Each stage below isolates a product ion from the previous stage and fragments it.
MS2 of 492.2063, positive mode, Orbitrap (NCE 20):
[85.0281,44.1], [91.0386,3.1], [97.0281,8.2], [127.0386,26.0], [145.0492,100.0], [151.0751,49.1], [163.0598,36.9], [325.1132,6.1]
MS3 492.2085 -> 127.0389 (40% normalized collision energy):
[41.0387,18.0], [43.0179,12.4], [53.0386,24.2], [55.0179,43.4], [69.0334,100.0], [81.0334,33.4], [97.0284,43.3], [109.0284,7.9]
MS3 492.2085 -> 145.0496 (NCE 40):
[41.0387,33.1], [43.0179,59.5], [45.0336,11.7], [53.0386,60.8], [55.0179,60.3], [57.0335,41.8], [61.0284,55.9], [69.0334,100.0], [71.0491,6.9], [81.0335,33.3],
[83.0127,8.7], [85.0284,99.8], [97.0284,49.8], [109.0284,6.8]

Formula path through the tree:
C21H34NO12+ -(C15H27NO9)-> C6H7O3+
C21H34NO12+ -(C15H25NO8)-> C6H9O4+
{"adduct": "[M+NH4]+", "formula": "C21H30O12", "smiles": "C=CCc1ccc(OC2OC(COC3OC(CO)C(O)C(O)C3O)C(O)C(O)C2O)c(O)c1"}
